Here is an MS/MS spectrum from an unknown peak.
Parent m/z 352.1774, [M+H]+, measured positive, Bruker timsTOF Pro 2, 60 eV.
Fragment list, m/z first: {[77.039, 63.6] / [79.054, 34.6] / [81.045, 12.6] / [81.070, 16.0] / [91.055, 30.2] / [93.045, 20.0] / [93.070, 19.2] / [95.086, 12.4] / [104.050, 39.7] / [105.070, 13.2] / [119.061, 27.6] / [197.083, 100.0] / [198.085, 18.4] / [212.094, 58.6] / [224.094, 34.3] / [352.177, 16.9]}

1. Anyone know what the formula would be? C19H21N5O2
2. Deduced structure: OC1C2CC(CNc3ccc4nnc(-c5ccccc5)n4n3)C(C2)C1O
